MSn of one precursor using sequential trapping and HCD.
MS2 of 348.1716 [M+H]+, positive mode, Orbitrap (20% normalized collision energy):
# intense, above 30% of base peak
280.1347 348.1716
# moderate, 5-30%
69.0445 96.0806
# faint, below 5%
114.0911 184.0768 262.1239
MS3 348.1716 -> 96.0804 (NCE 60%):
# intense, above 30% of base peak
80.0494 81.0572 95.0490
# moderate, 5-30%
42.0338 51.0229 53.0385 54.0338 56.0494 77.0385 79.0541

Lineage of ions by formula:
C18H23FN3O3+ -(C12H13FN2O3)-> C6H10N+
FORMULA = C18H22FN3O3
SMILES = O=C(CCOc1ccccc1F)NC1CC(Cn2ccnc2)CC1O
NAME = rac-3-(2-fluorophenoxy)-N-[(1R,2R)-2-hydroxy-4-[(1H-imidazol-1-yl)methyl]cyclopentyl]propanamide
